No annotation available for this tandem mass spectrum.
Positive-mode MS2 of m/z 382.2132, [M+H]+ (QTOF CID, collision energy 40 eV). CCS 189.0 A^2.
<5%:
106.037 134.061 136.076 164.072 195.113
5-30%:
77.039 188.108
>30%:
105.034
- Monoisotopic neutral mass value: 381.2052
- Peaks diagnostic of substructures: 105.034 = benzoyl, 77.039 = phenyl
- Assigned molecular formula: C22H27N3O3
- Total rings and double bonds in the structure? 11
- Which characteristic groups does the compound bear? amide, phenol, benzene ring, pyridine, piperidine
- Chemical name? N-(1-benzoylpiperidin-4-yl)-2-hydroxy-N-methyl-6-(propan-2-yl)pyridine-4-carboxamide
- Give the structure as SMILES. CC(C)c1cc(C(=O)N(C)C2CCN(C(=O)c3ccccc3)CC2)cc(O)n1
